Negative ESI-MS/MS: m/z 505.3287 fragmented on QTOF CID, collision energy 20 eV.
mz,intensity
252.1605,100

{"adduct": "[2M-H]-", "neutral_mass": "253.1678", "formula": "C14H23NO3", "precursor_ion": "C28H45N2O6-", "fragments": "252.1605 C14H22NO3-"}
